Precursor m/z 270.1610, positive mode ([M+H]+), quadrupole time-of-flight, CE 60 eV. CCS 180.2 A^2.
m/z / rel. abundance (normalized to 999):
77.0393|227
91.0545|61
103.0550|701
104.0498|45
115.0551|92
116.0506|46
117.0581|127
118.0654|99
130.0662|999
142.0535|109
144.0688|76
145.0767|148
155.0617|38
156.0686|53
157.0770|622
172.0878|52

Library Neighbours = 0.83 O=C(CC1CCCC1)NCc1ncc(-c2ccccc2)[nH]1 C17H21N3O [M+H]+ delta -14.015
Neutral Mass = 269.1528
Formula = C16H19N3O
Fragments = 157.0770 C10H9N2+; 145.0767 C9H9N2+; 144.0688 C9H8N2+; 142.0535 C9H6N2+; 130.0662 C9H8N+; 118.0654 C8H8N+; 117.0581 C8H7N+; 77.0393 C6H5+
Smiles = CC1(CC(=O)NCc2ccc(-c3c[nH]cn3)cc2)CC1
Name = N-{[4-(1H-imidazol-4-yl)phenyl]methyl}-2-(1-methylcyclopropyl)acetamide
